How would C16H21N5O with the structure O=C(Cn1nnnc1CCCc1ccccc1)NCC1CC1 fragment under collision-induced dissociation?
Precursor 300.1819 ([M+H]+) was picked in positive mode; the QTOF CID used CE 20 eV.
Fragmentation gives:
91.055:9 112.077:14 146.097:9 203.119:10 218.130:8 257.166:40 272.176:13 300.183:100
